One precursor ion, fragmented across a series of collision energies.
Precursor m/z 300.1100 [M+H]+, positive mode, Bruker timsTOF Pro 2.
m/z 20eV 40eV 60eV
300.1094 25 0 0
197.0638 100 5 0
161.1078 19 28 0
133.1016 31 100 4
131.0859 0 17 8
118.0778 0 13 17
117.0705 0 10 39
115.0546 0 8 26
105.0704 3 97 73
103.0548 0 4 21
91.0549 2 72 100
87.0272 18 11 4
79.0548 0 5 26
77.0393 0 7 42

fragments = 197.0638 C10H13O2S+; 133.1016 C10H13+; 131.0859 C10H11+; 118.0778 C9H10+; 117.0705 C9H9+; 115.0546 C9H7+; 87.0272 C4H7S+; 79.0548 C6H7+
formula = C14H21NO2S2
smiles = CC(C)(C)c1ccc(S(=O)(=O)NCC2CSC2)cc1
